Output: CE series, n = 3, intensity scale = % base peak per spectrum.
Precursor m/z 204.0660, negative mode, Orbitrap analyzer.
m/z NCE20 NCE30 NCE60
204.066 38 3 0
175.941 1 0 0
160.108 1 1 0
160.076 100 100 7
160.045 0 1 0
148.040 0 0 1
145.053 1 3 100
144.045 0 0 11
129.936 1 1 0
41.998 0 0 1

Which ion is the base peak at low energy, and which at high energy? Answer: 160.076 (C10H10NO-) and 145.053 (C9H7NO-), respectively.
1. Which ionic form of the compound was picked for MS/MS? [M-H]-
2. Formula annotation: C11H11NO3
3. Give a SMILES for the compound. CC1(C)C(=O)Nc2cc(C(=O)O)ccc21
